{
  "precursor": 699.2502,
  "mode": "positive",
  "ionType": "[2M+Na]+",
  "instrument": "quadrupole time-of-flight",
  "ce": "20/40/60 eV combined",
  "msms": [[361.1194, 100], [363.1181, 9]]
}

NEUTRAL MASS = 338.1300
FORMULA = C16H22N2O4S
FRAGMENTS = 361.1194 C16H22N2NaO4S+
